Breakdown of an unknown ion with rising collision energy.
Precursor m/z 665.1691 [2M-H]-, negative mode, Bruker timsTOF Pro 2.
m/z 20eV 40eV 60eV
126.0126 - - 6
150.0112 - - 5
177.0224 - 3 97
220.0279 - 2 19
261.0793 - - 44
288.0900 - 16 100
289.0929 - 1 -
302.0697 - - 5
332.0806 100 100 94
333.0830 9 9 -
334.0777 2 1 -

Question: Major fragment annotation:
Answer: 332.0806 C16H15ClN3O3-, 220.0279 C10H7ClN3O-, 177.0224 C9H6ClN2-
Question: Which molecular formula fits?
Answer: C16H16ClN3O3
Question: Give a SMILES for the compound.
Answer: O=C(c1cnn(-c2ccc(Cl)cc2)c1)N1CCC(C)(C(=O)O)C1
